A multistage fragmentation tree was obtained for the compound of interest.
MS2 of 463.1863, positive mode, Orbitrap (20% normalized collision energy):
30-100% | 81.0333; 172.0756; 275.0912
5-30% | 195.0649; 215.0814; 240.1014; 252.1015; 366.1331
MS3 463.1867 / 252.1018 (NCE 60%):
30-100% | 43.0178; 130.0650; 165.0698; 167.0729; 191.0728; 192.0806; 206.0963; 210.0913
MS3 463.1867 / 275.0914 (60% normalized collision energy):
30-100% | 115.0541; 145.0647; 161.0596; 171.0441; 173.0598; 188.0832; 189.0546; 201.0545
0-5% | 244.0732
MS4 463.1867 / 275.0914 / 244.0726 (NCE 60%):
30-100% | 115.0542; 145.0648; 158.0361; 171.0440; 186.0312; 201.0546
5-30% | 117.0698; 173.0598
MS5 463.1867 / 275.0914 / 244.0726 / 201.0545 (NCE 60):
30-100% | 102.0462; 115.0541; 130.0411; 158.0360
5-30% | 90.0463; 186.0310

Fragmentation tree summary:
C26H27N2O6+, minus C10H13NO4 gives C16H14NO2+
C26H27N2O6+, minus C11H12N2O gives C15H15O5+, minus CH3O gives C14H12O4+, minus C2H3O gives C12H9O3+
1. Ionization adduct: [M+H]+
2. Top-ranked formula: C26H26N2O6
3. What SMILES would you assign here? COc1cc(C(=O)N(Cc2ccco2)Cc2cc3ccc(C)cc3[nH]c2=O)cc(OC)c1OC
4. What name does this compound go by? N-(2-furylmethyl)-N-[(2-hydroxy-7-methyl-3-quinolinyl)methyl]-3,4,5-trimethoxybenzamide
